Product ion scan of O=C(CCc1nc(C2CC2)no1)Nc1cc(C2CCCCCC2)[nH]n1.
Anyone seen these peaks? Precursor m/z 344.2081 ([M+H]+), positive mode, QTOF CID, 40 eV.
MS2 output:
m/z|Relative
83.061|12
84.045|7
84.056|10
94.066|2
109.040|3
109.077|3
120.045|2
137.072|5
138.067|3
166.062|2
180.150|100
202.109|2
216.150|21
234.161|7
262.157|2
